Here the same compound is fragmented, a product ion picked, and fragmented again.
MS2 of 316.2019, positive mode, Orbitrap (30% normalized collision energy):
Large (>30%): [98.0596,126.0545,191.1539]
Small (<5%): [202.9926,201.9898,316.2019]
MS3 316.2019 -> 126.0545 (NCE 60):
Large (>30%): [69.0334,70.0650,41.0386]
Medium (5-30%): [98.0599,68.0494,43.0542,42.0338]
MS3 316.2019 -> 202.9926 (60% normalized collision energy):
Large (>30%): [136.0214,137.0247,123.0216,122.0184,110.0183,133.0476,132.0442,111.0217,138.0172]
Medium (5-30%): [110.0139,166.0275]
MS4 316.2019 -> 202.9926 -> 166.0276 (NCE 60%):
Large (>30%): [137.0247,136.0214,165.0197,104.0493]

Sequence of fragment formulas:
C18H26N3O2+ -(C12H18N2)-> C6H8NO2+
- What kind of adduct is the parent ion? [M+H]+
- Assigned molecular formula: C18H25N3O2
- Likely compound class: Organoheterocyclic compounds > Diazinanes > Piperazines
- In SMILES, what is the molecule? C1CCN(CC(=O)N2CCN(c3c(C)cccc3C)CC2)C1=O
